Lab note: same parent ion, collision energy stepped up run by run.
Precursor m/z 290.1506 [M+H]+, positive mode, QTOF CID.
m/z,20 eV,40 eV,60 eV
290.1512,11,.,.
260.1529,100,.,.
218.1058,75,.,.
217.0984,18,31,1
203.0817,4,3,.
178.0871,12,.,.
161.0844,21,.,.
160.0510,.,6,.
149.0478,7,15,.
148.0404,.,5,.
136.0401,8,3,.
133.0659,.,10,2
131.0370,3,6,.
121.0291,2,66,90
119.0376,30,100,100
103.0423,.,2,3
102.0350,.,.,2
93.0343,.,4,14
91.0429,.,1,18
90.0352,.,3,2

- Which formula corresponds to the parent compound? C15H19N3O3
- Connectivity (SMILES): CC(C)Oc1ccc(-c2nonc2NC(=O)C(C)C)cc1
